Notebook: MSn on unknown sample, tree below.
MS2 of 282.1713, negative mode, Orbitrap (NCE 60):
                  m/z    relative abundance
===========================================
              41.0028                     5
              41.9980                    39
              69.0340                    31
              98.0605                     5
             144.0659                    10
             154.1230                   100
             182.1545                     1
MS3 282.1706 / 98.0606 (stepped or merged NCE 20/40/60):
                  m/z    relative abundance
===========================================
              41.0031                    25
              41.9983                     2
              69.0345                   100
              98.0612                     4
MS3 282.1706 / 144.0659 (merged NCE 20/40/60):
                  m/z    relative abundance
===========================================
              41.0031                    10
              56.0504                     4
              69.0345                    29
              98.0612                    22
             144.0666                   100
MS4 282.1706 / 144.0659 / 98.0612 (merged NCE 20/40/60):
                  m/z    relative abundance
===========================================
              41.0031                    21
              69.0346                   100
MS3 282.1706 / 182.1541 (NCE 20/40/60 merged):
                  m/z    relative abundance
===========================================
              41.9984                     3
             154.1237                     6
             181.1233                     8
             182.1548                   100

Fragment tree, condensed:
C15H24NO4-, minus C10H16O3 gives C5H8NO-
C15H24NO4-, minus C9H14O gives C6H10NO3-, minus CH2O2 gives C5H8NO-
C15H24NO4-, minus C4H4O3 gives C11H20NO-
{"adduct": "[M-H]-", "formula": "C15H25NO4", "smiles": "O=C(CC1CCCCCC1)N1CCC(O)(C(=O)O)CC1"}
